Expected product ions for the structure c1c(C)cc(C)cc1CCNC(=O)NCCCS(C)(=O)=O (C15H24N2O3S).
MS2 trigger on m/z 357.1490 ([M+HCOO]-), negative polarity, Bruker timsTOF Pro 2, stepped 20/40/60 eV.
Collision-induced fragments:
          mz       Height          Ion
     63.9643          255         O2S-
     78.9865         1000      CH3O2S-
    179.0460          307
    179.0487          313  C5H11N2O3S-
    311.1673           76
    357.1500          250
Collision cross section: 186.5
